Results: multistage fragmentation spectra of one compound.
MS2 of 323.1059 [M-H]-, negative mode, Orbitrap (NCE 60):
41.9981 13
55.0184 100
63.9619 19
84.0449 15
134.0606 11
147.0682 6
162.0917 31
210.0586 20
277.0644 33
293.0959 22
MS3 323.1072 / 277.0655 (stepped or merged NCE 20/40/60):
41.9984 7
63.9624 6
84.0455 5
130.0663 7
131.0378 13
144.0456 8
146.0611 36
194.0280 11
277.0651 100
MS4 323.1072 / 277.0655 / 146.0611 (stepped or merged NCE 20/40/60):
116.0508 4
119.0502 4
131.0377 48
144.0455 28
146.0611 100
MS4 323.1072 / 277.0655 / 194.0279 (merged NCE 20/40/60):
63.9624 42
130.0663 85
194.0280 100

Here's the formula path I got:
C15H19N2O4S-, minus C2H6O gives C13H13N2O3S-, minus C4H5NO gives C9H8NO2S-
Formula	C15H20N2O4S
Smiles	CN1CCCc2ccc(S(=O)(=O)NC(=O)C3(C)COC3)cc21
